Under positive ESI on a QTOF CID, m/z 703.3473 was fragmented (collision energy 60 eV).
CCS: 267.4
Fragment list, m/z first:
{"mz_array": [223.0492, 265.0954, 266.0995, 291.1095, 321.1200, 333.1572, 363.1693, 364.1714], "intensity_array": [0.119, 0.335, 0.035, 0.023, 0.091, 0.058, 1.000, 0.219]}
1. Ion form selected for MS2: [2M+Na]+
2. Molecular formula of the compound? C20H24N2O3
3. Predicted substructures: amide, benzene ring, pyridine
4. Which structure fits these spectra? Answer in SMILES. CCCOc1nc2ccccc2cc1C(=O)N1CCC12CCOCC2
